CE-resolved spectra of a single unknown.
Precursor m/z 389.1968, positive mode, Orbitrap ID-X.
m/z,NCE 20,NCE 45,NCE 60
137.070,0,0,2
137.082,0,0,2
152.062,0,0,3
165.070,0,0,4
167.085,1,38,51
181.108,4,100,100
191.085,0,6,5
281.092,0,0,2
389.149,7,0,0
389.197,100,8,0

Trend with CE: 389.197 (C23H25N4O2+) dominant early, 181.108 (C8H13N4O+) dominant late.
1. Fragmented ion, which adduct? [M+H]+
2. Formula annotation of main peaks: 181.108 C8H13N4O+; 167.085 C13H11+
3. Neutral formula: C23H24N4O2
4. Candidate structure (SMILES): O=C(CC(c1ccccc1)c1ccccc1)Nc1cc(N2CCOCC2)ncn1
